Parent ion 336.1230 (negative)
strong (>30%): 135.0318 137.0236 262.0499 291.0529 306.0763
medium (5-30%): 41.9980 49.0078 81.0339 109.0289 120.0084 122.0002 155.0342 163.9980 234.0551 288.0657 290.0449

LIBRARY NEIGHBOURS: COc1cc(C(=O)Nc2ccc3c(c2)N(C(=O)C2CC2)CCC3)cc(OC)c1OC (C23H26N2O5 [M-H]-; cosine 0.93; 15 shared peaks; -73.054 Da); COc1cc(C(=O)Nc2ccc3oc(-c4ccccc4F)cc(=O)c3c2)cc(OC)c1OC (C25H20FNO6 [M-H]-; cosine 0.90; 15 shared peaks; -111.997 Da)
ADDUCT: [M-H]-
FORMULA: C20H19NO4
GROUPS: amide; methoxy; benzene ring
SMILES: O(C)c1cc(C(=O)Nc2ccc3ccccc3c2)cc(OC)c1OC
INSTRUMENT: Orbitrap ID-X
COLLISION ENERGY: NCE 60
